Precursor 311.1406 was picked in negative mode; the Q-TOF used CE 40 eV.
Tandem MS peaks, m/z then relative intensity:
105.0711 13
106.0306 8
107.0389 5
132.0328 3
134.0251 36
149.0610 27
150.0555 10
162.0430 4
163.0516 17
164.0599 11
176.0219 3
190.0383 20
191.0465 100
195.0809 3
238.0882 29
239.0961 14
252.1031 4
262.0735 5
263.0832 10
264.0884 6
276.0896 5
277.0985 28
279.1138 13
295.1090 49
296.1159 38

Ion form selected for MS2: [M-H]-. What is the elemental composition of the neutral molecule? C18H20N2O3. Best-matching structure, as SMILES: CNC(=O)c1cc(OC)ccc1NC(=O)c1cccc(C)c1C.
